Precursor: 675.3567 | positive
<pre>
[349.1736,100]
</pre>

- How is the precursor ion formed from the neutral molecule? [2M+Na]+
- Suggest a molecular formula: C16H26N2O5
- Which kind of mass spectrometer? Bruker timsTOF Pro 2
- Which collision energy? 20/40/60 eV combined
- Collision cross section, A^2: 239.6
